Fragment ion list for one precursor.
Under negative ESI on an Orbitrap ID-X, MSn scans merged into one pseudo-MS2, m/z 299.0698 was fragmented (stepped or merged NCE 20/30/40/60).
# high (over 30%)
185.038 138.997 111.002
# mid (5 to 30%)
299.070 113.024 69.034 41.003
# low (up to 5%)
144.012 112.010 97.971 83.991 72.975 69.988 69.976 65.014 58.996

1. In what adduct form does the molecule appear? [M-H]-
2. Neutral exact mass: 300.0780
3. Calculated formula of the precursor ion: C12H15N2O5S-
4. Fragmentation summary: 185.038 C7H9N2O2S-; 138.997 C5H3N2OS-; 111.002 C4H3N2S-; 69.034 C4H5O-; 41.003 C2HO-
5. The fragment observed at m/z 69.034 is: C4H5O-
6. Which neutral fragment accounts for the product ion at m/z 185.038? C5H6O3
7. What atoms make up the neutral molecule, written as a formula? C12H16N2O5S
8. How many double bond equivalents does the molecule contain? 6
9. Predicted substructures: carboxylic acid, ester, amide, thiazole
10. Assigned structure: CCOC(=O)c1sc(NC(=O)CCCC(=O)O)nc1C
